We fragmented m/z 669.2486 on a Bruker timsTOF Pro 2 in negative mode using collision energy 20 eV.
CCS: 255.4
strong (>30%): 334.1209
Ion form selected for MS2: [2M-H]-
What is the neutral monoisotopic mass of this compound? 335.1270
What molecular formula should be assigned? C19H17N3O3
Peak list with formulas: 334.1209 C19H16N3O3-
